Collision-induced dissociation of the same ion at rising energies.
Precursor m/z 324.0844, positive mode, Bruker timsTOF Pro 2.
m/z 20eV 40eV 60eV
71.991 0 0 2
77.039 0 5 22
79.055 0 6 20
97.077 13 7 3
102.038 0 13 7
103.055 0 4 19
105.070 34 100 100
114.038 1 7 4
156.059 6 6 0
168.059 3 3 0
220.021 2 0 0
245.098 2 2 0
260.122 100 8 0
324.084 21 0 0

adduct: [M+H]+
fragments: 105.070 C8H9+; 103.055 C8H7+; 79.055 C6H7+; 77.039 C6H5+
formula: C14H17N3O2S2
name: 2-[(4-methylphenyl)methanesulfonyl]-5-(pyrrolidin-1-yl)-1,3,4-thiadiazole
smiles: Cc1ccc(CS(=O)(=O)c2nnc(N3CCCC3)s2)cc1
